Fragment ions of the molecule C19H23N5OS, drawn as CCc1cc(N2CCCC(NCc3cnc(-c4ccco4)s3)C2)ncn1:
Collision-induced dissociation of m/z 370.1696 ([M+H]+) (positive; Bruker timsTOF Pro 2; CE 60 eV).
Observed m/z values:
(70.996,11%); (94.029,6%); (108.069,3%); (120.045,10%); (122.085,4%); (136.087,9%); (148.087,11%); (149.094,7%); (150.102,3%); (164.017,100%); (176.118,3%); (190.134,4%)
